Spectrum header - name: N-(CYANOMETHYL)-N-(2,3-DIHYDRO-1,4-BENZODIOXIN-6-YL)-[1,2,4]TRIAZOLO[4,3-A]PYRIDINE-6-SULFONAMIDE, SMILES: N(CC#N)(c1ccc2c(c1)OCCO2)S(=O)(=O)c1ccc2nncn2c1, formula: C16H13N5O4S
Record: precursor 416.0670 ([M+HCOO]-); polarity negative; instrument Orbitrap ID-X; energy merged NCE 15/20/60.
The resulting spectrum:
≤ 5 %: 64.970
5–30 %: 44.998
> 30 %: 182.002 118.041
